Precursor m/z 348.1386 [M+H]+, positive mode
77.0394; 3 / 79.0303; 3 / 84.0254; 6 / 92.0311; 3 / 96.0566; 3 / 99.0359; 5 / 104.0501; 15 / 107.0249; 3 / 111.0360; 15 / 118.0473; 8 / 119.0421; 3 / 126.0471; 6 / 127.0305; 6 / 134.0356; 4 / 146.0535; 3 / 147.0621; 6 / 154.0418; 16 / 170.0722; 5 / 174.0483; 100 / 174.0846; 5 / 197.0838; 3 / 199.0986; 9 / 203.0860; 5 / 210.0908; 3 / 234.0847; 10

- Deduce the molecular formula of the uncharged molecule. C15H15F2N7O
- Best-matching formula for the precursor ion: C15H16F2N7O+
- Compound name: N-[1-(2,2-difluoroethyl)-1H-pyrazol-4-yl]-2-(5-phenyl-2H-1,2,3,4-tetrazol-2-yl)propanamide
- Translate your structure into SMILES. CC(C(=O)Nc1cnn(CC(F)F)c1)n1nnc(-c2ccccc2)n1
- Instrument: Bruker timsTOF Pro 2
- Collision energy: 40 eV
- Collision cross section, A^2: 190.1
